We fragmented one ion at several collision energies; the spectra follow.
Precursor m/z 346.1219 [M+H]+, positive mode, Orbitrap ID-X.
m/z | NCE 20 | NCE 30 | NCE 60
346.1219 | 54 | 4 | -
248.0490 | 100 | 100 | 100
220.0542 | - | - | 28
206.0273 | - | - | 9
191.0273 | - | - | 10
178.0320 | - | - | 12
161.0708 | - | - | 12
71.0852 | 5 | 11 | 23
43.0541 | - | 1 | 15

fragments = 248.0490 C11H10N3O2S+, 220.0542 C10H10N3OS+, 178.0320 C9H8NOS+, 71.0852 C5H11+, 43.0541 C3H7+
formula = C17H19N3O3S
smiles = CCC(CC)C(=O)Nc1nc(-c2ccc3c(c2)NC(=O)CO3)cs1
